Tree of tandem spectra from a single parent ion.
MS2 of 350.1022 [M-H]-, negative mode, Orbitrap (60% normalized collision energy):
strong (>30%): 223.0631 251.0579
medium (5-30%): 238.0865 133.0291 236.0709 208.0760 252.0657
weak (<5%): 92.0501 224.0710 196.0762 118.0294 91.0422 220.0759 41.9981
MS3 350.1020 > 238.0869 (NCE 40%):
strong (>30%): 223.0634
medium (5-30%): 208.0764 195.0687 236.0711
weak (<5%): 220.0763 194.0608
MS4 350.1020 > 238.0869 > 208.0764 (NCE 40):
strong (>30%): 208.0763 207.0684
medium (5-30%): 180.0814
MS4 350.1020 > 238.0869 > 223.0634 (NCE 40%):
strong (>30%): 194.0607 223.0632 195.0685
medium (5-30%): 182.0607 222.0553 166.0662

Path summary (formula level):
C20H16NO5- -(C5H4O3)-> C15H12NO2- -(CH2O)-> C14H10NO-
C20H16NO5- -(C5H4O3)-> C15H12NO2- -(CH3)-> C14H9NO2-
FORMULA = C20H17NO5
SMILES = C#CCOc1ccc(C=CC(=O)Nc2ccccc2C(=O)O)cc1OC
